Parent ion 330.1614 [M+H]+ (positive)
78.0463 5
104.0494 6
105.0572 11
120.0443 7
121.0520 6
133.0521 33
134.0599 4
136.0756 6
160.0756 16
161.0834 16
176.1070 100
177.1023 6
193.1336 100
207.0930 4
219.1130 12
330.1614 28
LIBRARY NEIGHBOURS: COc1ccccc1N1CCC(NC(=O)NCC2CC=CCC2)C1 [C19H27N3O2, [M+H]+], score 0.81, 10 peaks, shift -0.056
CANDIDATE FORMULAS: C12H28ClN3O3S (+0.4 ppm), C18H20FN3O2 (+0.5 ppm), C12H26Cl2FN5 (-2.4 ppm), C15H21F2N3O3 (-3.0 ppm); 19 CHNOPSFCl formulas within 5 ppm
FORMULA: C18H20FN3O2
FRAGMENTS: 219.1130 C12H15N2O2+; 193.1336 C11H17N2O+; 176.1070 C11H14NO+; 161.0834 C10H11NO+; 160.0756 C10H10NO+; 133.0521 C8H7NO+; 120.0443 C7H6NO+; 105.0572 C7H7N+
SMILES: c1ccc(OC)c(N2CCC(NC(=O)Nc3cccc(F)c3)C2)c1
INSTRUMENT: Orbitrap ID-X, MSn scans merged into one pseudo-MS2
COLLISION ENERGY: NCE 20/30/40/60 merged
